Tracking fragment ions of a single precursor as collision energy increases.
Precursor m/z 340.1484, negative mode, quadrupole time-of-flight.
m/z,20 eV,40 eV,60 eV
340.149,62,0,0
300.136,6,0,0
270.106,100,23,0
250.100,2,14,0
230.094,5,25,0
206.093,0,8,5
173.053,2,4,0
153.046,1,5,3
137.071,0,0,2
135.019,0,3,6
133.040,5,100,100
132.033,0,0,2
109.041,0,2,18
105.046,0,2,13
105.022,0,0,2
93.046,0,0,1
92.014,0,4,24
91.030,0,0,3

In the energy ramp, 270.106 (C12H14F2N3O2-) starts as the base peak and 133.040 (C7H5N2O-) ends as it.
{"adduct": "[M-H]-", "formula": "C16H21F2N3O3", "smiles": "CCCC(=O)N1CCCC1C(=O)Nc1cccc(OCC(F)F)n1"}
